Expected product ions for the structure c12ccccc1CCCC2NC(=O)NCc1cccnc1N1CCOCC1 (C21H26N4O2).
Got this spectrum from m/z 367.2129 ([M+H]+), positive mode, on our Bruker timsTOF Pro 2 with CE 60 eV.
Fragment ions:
(91.054 311)
(92.050 513)
(116.062 89)
(119.061 76)
(121.077 999)
(131.086 537)
(133.077 386)
(147.092 133)
(149.072 336)
(149.108 165)
(165.103 122)
(177.103 183)
